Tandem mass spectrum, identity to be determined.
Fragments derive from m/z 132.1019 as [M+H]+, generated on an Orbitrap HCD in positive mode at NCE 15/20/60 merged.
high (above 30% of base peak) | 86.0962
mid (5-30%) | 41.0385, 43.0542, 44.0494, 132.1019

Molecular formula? C6H13NO2. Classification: Carboxylic acids and derivatives / Amino acids, peptides, and analogues. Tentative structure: CC(C)CC(N)C(=O)O.
